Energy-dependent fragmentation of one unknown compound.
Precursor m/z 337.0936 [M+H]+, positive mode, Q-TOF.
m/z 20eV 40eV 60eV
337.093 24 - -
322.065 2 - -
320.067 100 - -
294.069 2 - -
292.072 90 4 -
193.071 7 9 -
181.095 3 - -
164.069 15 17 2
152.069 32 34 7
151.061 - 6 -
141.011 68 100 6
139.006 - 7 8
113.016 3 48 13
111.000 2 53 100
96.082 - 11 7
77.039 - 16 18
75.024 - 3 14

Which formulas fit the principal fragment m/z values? 320.067 C14H14ClF3NO2+; 292.072 C13H14ClF3NO+; 164.069 C7H9F3N+; 152.069 C6H9F3N+; 141.011 C7H6ClO+
Which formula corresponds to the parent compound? C14H16ClF3N2O2
Top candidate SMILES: NC1CCC(C(F)(F)F)N(C(=O)COc2ccc(Cl)cc2)C1
Assigned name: 1-[5-amino-2-(trifluoromethyl)piperidin-1-yl]-2-(4-chlorophenoxy)ethan-1-one
